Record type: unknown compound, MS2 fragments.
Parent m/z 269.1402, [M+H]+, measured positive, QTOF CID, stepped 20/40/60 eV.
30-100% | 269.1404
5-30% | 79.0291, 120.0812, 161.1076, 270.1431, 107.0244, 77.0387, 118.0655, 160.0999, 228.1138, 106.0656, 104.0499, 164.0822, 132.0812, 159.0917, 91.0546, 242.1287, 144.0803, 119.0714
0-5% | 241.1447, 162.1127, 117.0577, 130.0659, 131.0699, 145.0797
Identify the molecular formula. C15H16N4O. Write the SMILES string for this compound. Cc1nc(C#N)c(N2CCN(c3ccccc3)CC2)o1.
